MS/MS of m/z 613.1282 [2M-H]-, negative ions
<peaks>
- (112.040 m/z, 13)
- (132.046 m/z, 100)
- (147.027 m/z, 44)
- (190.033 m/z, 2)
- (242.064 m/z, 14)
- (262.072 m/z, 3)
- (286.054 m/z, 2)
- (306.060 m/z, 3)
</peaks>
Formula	C15H14FNO3S
Precursor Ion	C30H27F2N2O6S2-
Fragments	306.060 C15H13FNO3S-, 242.064 C14H12NOS-, 147.027 C9H7S-, 112.040 C5H6NO2-
Groups	carboxylic acid; amide; benzene ring; pyrrolidine; thiophene
Name	1-[2-(1-benzothiophen-3-yl)acetyl]-3-fluoropyrrolidine-3-carboxylic acid
Smiles	O=C(Cc1csc2ccccc12)N1CCC(F)(C(=O)O)C1
Instrument	Bruker timsTOF Pro 2
Collision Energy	60 eV
Ccs	229.1
